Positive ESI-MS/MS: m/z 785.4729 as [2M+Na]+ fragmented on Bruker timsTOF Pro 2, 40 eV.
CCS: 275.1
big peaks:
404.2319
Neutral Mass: 381.2416
Formula: C23H31N3O2
Fragments: 404.2319 C23H31N3NaO2+
Rdbe: 10
